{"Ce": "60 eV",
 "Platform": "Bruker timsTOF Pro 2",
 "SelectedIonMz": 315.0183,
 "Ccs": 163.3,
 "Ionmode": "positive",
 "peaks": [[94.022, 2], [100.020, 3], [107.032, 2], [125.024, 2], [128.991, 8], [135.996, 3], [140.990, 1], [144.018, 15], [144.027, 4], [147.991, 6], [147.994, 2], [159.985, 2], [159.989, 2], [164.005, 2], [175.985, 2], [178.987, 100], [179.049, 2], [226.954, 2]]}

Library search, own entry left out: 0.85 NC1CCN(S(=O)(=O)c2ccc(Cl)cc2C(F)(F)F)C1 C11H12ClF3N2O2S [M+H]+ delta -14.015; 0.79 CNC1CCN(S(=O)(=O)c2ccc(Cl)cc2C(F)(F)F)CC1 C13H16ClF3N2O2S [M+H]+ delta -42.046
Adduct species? [M+H]+
Neutral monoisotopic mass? 314.0104
What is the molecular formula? C10H10ClF3N2O2S
Double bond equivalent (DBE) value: 5
Functional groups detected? secondary amine; sulfonamide; benzene ring; trifluoromethyl; aryl chloride
Assigned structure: O=S(=O)(NC1CNC1)c1ccc(Cl)cc1C(F)(F)F
